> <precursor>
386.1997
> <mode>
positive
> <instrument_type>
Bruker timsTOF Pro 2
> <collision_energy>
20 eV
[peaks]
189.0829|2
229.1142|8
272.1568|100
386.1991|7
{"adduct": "[M+H]+", "formula": "C20H24FN5O2", "fragments": "272.1568 C16H19FN3+, 229.1142 C14H14FN2+", "groups": "methoxy, tertiary amine, benzene ring, pyrazole, aryl fluoride", "smiles": "COCc1noc(CN2Cc3cnn(-c4ccccc4F)c3CC(C)(C)C2)n1"}
